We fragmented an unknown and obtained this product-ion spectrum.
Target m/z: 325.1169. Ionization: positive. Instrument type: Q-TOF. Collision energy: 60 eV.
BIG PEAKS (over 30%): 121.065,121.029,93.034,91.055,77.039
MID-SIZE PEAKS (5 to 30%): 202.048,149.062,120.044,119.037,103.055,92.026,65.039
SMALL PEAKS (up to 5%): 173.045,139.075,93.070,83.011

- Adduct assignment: [M+H]+
- Formula: C16H15F3N2O2
- Title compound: 3-ethoxy-N-(pyridin-2-yl)-N-(2,2,2-trifluoroethyl)benzamide
- Give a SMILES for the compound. CCOc1cccc(C(=O)N(CC(F)(F)F)c2ccccn2)c1
